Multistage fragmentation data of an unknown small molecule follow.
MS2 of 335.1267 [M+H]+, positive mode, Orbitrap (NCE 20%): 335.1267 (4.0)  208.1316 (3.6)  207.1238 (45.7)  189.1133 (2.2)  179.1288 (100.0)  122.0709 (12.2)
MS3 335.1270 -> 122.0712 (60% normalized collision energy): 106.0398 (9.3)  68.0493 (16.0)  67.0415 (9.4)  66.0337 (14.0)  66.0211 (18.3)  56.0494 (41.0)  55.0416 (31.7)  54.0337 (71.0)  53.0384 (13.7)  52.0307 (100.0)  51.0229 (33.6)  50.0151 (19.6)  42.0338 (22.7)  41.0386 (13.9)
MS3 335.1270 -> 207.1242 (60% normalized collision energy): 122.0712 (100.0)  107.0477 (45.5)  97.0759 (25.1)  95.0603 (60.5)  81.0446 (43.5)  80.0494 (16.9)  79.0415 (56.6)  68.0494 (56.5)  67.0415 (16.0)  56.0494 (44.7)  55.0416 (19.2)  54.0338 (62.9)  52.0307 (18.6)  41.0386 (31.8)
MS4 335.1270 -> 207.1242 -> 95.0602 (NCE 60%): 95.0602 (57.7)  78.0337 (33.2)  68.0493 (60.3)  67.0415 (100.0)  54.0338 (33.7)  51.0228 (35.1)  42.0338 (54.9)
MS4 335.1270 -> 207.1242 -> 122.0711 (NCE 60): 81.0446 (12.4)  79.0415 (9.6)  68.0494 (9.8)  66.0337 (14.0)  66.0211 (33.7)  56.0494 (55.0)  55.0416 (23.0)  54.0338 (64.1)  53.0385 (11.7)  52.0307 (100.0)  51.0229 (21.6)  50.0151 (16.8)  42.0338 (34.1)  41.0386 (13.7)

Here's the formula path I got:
C16H20ClN4O2+ -(C10H12ClNO2)-> C6H8N3+
C16H20ClN4O2+ -(C6H5ClO)-> C10H15N4O+ -(C5H8N2O)-> C5H7N2+
C16H20ClN4O2+ -(C6H5ClO)-> C10H15N4O+ -(C4H7NO)-> C6H8N3+
Q: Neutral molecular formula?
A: C16H19ClN4O2
Q: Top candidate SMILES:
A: Cc1c(C=NNC(=O)C(C)(C)Oc2ccc(Cl)cc2)cnn1C
